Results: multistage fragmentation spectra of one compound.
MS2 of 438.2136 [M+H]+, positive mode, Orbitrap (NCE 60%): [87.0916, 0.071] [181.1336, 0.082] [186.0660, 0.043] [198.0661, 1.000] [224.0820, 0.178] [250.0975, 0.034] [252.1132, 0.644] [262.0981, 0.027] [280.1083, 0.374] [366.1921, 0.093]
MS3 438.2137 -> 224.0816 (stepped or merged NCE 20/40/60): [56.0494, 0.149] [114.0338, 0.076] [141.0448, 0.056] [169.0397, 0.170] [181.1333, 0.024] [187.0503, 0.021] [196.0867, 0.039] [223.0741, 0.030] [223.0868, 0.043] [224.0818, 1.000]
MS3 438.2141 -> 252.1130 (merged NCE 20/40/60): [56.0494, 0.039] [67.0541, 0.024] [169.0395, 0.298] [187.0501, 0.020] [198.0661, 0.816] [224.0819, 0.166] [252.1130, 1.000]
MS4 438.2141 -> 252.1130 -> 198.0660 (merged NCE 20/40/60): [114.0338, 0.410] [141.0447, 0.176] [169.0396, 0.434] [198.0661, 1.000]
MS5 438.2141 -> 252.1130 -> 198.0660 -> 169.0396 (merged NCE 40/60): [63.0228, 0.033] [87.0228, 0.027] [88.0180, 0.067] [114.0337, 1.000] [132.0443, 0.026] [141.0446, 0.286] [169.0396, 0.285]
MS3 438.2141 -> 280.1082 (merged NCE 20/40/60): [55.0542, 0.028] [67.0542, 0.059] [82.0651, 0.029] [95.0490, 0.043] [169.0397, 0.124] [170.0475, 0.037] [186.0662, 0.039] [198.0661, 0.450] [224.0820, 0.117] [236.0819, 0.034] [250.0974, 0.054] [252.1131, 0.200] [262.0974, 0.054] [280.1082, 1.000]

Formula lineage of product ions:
C23H28N5O4+ -(C10H18N2O3)-> C13H10N3O+
C23H28N5O4+ -(C8H14N2O3)-> C15H14N3O+ -(C4H6)-> C11H8N3O+ -(CH3N)-> C10H5N2O+
C23H28N5O4+ -(C7H14N2O2)-> C16H14N3O2+
{"formula": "C23H27N5O4", "smiles": "CCOC(=O)N1CCN(C(=O)C2CCN(c3ncnc4c3oc3ccccc34)CC2)CC1"}
